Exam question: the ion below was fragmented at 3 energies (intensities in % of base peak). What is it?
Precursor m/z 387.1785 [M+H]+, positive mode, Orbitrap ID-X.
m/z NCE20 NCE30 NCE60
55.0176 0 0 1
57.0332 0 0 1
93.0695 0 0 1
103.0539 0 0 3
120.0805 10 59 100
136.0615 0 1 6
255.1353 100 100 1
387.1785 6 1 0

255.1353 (C13H15N6+) dominates at low energy and 120.0805 (C8H10N+) at high energy.
Q: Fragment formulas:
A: 255.1353 C13H15N6+; 120.0805 C8H10N+
Q: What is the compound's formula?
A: C18H22N6O4
Q: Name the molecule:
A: APNEA
Q: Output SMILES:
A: Nc1ccc(CCNc2ncnc3c2ncn3C2OC(CO)C(O)C2O)cc1
